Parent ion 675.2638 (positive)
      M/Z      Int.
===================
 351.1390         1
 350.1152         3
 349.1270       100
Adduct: [2M+Na]+
Formula: C17H18N4O3
Fragments: 349.1270 C17H18N4NaO3+
Instrument: Bruker timsTOF Pro 2
Collision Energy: stepped 20/40/60 eV
Ccs: 243.2
